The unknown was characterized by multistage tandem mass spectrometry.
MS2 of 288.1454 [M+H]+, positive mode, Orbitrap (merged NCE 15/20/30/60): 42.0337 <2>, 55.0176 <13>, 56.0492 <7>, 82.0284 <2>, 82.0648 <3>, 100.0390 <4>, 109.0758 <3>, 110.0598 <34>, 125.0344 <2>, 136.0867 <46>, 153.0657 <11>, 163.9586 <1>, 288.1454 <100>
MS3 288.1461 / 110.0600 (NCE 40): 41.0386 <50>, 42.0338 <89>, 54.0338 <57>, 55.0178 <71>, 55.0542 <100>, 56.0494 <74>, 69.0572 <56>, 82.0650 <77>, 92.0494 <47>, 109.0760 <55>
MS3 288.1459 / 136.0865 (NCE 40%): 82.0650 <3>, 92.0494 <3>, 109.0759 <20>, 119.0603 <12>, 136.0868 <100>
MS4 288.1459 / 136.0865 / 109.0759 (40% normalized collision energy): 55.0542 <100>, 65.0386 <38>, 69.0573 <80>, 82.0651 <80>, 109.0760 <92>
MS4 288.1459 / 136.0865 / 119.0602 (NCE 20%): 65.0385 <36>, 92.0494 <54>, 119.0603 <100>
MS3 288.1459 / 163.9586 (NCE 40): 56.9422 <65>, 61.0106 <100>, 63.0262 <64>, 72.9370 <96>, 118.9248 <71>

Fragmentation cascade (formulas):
C14H18N5O2+, minus C7H8N2O2 gives C7H10N3+, minus CHN gives C6H9N2+
C14H18N5O2+, minus C7H8N2O2 gives C7H10N3+, minus H3N gives C7H7N2+
{"formula": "C14H17N5O2", "smiles": "CCn1cc(CNc2ncnc3c2CCC3)c(=O)[nH]c1=O"}
